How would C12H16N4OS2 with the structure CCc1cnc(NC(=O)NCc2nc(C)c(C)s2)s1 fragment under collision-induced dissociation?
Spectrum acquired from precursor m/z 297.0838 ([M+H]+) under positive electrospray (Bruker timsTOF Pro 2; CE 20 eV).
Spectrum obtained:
m/z  Relative  label
155.028  100  C6H7N2OS+
126.038  64  C6H8NS+
143.064  47  C6H11N2S+
129.048  12  C5H9N2S+
169.043  11  C7H9N2OS+
CCS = 169.6
